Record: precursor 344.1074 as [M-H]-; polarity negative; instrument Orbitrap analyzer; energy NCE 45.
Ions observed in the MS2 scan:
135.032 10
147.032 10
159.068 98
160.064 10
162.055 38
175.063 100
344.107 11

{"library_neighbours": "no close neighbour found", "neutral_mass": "345.1147", "formula": "C17H19N3O3S", "groups": "lactam, sulfonamide, benzene ring, pyridine", "smiles": "c1(CN(C)S(=O)(=O)c2ccc3c(c2)CCCC(=O)N3)cccnc1"}
